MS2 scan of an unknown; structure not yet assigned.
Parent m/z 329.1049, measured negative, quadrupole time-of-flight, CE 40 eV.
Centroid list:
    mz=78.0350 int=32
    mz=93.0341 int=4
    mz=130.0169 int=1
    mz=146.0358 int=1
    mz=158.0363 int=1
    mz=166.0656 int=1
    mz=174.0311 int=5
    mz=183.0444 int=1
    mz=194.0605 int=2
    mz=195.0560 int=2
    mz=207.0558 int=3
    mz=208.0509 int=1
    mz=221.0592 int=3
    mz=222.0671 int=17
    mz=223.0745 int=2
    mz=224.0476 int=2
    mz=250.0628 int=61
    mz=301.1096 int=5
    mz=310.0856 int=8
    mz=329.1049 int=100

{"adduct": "[M-H]-", "formula": "C19H14N4O2", "smiles": "c1ccc(-n2nc(-c3ccoc3)cc2NC(=O)c2cccnc2)cc1"}
